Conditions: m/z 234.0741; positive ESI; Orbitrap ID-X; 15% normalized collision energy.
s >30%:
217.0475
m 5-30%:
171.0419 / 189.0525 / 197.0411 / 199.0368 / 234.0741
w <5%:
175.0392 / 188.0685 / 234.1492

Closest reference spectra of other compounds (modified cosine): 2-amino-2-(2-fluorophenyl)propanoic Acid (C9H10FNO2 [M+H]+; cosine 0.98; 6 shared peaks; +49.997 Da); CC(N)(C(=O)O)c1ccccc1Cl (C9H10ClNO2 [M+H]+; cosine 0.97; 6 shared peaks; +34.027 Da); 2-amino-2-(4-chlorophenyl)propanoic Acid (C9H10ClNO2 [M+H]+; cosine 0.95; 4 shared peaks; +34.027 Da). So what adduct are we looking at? [M+H]+. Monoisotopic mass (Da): 233.0664. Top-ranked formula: C10H10F3NO2. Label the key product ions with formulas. 217.0475 C10H8F3O2+, 199.0368 C10H6F3O+, 171.0419 C9H6F3+. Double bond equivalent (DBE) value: 5. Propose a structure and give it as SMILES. CC(N)(C(=O)O)c1cccc(C(F)(F)F)c1. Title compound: 2-amino-2-[3-(trifluoromethyl)phenyl]propanoic acid.
